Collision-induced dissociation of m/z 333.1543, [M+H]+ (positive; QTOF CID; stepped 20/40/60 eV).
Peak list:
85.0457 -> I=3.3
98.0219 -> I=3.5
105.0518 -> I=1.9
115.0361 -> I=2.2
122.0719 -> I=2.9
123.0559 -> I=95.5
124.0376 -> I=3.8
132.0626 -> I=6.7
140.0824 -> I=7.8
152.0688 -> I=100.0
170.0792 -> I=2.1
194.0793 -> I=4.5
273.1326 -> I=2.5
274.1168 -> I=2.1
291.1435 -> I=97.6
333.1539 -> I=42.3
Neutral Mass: 332.1460
Precursor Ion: C14H20F3N4O2+
Fragments: 291.1435 C12H18F3N4O+; 194.0793 C8H11F3NO+; 152.0688 C6H9F3N+; 140.0824 C6H10N3O+; 132.0626 C6H8F2N+
Neutral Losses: C2H2O (ketene) to 291.1435
Formula: C14H19F3N4O2
Rdbe: 6
Groups: amide; piperidine; pyrazole; trifluoromethyl
Smiles: CCc1cc(C(=O)NC2CCC(C(F)(F)F)N(C(C)=O)C2)[nH]n1
